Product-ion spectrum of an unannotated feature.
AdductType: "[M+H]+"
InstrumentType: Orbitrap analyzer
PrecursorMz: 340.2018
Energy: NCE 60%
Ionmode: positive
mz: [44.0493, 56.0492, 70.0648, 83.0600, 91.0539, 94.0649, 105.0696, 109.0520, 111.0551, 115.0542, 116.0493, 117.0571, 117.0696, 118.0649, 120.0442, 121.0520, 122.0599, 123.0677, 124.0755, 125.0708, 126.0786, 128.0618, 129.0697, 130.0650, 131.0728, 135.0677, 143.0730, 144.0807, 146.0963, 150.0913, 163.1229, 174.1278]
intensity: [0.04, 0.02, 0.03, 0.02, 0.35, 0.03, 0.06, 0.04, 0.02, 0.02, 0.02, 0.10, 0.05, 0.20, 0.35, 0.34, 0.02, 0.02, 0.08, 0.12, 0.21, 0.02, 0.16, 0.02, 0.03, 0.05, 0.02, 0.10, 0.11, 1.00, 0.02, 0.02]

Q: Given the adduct [M+H]+, what is the neutral mass? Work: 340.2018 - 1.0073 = 339.1945 Da.
Of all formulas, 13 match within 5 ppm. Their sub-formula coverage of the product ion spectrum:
C20H25N3O2 -0.5 ppm, 100%
C15H26ClN7 +2.1 ppm, 66%
C17H26FN3O3 -3.8 ppm, 100%
C13H22FN9O +4.1 ppm, 100%
Result: C20H25N3O2 (-0.5 ppm, RDBE 10). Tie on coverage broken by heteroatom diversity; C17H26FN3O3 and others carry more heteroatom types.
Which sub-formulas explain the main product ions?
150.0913 C9H12NO+, loss of C11H14N2O
126.0786 C6H10N2O+, loss of C14H16NO
121.0520 C7H7NO+, loss of C13H19N2O
120.0442 C7H6NO+, loss of C13H20N2O
91.0539 C7H7+, loss of C13H19N3O2; benzyl/tropylium
Which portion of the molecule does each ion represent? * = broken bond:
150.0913 *C(C)Nc1ccccc1OC
126.0786 *C(CC)=NNC(=O)C(*)C
121.0520 *Nc1ccccc1OC
120.0442 *Nc1ccccc1OC
Taken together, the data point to CCC(Cc1ccccc1)=NNC(=O)C(C)Nc1ccccc1OC (C20H25N3O2).
